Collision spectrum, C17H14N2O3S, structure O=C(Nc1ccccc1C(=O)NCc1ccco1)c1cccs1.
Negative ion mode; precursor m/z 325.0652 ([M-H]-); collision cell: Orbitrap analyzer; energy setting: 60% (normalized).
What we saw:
<mz>41.998 56.980 82.995 96.045 97.029 118.029 145.040 161.035 198.055 227.028 241.061</mz>
<h>25 3 100 3 3 6 3 55 2 7 8</h>
<assignment>"CNO-" "" "C4H3S-" "C5H6NO-" "" "C7H4NO-" "C8H5N2O-" "C8H5N2O2-" "C12H8NO2-" "C12H7N2OS-" "C13H9N2O3-"</assignment>
